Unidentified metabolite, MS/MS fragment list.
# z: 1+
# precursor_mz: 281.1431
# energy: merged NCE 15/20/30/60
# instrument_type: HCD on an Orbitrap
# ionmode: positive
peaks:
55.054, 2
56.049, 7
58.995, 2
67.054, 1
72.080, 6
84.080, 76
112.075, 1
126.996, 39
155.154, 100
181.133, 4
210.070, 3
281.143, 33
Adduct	[M+H]+
Neutral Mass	280.1358
Precursor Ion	C13H21N4OS+
Fragments	155.154 C9H19N2+; 126.996 C4H3N2OS+; 84.080 C5H10N+
Formula	C13H20N4OS
Rdbe	6
Groups	tertiary amine, urea, pyrrolidine, thiazole
Name	2-[(pyrrolidin-1-yl)methyl]-N-(1,3-thiazol-2-yl)pyrrolidine-1-carboxamide
Smiles	O=C(Nc1nccs1)N1CCCC1CN1CCCC1
